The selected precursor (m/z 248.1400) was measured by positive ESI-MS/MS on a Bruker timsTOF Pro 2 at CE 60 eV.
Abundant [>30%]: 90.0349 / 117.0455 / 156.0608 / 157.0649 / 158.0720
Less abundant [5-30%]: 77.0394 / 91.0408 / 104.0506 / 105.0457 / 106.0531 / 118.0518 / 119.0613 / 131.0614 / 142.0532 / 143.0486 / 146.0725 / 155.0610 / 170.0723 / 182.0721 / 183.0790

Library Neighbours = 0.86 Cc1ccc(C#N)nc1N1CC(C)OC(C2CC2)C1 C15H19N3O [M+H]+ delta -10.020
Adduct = [M+H]+
Formula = C13H17N3O2
Fragments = 170.0723 C10H8N3+, 158.0720 C9H8N3+, 155.0610 C10H7N2+, 117.0455 C7H5N2+, 90.0349 C6H4N+
Smiles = COC1CC(CO)N(c2cc(C#N)cc(C)n2)C1
